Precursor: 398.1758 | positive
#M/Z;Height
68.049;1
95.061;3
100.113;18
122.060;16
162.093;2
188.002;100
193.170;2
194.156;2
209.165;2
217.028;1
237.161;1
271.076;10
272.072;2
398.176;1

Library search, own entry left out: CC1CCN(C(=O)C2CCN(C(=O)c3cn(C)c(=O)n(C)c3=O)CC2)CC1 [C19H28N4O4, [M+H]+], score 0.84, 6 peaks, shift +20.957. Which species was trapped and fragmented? [M+H]+. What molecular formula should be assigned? C18H27N3O5S. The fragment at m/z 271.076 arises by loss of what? C7H13NO. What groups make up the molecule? amide, sulfonamide, piperidine, furan. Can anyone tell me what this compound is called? 5-methyl-4-[4-(3-methylpiperidine-1-carbonyl)piperidine-1-carbonyl]furan-2-sulfonamide. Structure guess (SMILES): Cc1oc(S(N)(=O)=O)cc1C(=O)N1CCC(C(=O)N2CCCC(C)C2)CC1. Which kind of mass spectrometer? Bruker timsTOF Pro 2. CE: 40 eV.
